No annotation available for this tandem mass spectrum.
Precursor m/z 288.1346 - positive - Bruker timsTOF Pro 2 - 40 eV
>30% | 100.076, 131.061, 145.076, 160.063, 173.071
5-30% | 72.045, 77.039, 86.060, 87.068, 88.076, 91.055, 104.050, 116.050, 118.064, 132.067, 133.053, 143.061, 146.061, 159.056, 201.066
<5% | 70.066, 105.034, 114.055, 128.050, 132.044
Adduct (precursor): [M+H]+
What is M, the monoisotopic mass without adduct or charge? 287.1270
Composition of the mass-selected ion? C15H18N3O3+
Can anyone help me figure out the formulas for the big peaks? 173.071 C10H9N2O+; 160.063 C9H8N2O+; 145.076 C9H9N2+; 131.061 C8H7N2+; 100.076 C5H10NO+
What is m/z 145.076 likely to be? C9H9N2+
Lost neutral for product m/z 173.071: C5H9NO2
Which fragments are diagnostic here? 100.076 = methylene-morpholinium
What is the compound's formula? C15H17N3O3
Determine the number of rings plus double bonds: 9
Functional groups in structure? amide; benzene ring; morpholine; pyrazole
Deduced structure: O=C(COc1ccc(-n2cccn2)cc1)N1CCOCC1
